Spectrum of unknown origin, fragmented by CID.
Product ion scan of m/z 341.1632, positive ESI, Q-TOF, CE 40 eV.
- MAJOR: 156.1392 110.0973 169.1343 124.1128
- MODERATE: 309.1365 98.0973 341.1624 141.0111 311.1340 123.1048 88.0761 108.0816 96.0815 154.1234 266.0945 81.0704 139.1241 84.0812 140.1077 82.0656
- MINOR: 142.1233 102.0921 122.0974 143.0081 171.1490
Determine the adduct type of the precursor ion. [M+H]+
Provide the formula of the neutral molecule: C17H25ClN2O3
What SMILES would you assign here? COCCN1CCC(CNC(=O)COc2cccc(Cl)c2)CC1
